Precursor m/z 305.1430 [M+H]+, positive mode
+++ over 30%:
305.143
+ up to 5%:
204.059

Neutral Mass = 304.1358
Formula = C15H20N4OS
Smiles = c1cc2sc(NC3CCN(C4CCOCC4)C3)nc2cn1
Instrument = Orbitrap ID-X
Collision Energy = NCE 20
